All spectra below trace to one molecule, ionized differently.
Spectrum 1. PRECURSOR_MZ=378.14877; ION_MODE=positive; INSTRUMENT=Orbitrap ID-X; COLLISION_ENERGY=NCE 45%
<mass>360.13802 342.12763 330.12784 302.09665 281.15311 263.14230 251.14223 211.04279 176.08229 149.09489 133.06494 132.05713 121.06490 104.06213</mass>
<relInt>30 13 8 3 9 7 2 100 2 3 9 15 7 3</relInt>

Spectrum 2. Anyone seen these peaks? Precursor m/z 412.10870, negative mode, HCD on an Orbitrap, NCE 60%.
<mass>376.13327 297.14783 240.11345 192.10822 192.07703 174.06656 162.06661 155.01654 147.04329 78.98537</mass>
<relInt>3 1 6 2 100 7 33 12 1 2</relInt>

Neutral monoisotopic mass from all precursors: 377.1415 from 378.14877 as [M+H]+, 377.1393 from 412.10870 as [M+Cl]-.
Q: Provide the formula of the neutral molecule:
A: C18H23N3O4S
Q: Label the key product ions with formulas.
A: from the [M+H]+ precursor, 360.13802 C18H22N3O3S+, 342.12763 C18H20N3O2S+, 211.04279 C10H11O3S+, 133.06494 C9H9O+, 132.05713 C9H8O+
Q: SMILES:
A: CCc1ccc(S(C)(=O)=O)cc1C(=O)Nc1cc(C2CCOCC2)[nH]n1
